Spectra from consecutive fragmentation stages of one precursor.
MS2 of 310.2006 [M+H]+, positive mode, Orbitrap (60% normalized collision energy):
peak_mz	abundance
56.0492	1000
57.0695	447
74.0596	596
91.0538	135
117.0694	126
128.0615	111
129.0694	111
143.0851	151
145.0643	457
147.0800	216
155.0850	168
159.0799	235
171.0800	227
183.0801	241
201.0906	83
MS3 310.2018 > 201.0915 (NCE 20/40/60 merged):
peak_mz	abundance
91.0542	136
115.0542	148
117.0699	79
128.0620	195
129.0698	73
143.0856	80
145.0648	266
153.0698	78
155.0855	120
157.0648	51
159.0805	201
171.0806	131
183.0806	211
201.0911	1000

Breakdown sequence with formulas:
C17H28NO4+ -(C4H15NO2)-> C13H13O2+
FORMULA	C17H27NO4
SMILES	CC(C)(C)NCC(O)COc1cccc2c1CC(O)C(O)C2
NAME	nadolol
